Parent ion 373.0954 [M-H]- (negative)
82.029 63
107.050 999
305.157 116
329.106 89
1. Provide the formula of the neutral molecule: C19H19ClN2O4
2. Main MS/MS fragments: 329.106 C18H18ClN2O2-; 107.050 C7H7O-; 82.029 C4H4NO-
3. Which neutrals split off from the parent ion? CO2 (carbon dioxide) to 329.106
4. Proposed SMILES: Cc1ccccc1OCC(=O)NCC1CN(c2cccc(Cl)c2)C(=O)O1
5. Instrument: Orbitrap ID-X
6. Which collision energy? stepped or merged NCE 20/30/60
